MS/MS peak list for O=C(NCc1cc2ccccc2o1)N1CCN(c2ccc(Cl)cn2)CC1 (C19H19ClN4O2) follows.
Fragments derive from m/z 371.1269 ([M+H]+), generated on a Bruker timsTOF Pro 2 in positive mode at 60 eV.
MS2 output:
182.0490	5
181.0534	7
155.0376	60
153.0223	6
131.0500	100
111.9957	15
103.0550	10
77.0394	7
CCS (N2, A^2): 172.6
